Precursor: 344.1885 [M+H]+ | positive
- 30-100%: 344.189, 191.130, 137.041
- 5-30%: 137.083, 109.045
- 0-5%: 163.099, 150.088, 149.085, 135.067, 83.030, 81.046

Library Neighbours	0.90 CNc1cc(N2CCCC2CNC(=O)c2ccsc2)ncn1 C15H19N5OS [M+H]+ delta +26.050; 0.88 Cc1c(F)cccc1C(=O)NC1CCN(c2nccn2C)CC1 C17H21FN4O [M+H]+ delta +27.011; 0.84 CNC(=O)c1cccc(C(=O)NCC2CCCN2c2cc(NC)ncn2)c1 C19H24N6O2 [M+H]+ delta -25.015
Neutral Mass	343.1808
Formula	C18H22FN5O
Fragments	137.041 C8H6FO+; 109.045 C7H6F+
Smiles	CNc1cc(N2CCCC2CNC(=O)c2cc(F)ccc2C)ncn1
Instrument	Bruker timsTOF Pro 2
Collision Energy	stepped 20/40/60 eV
Ccs	184.7
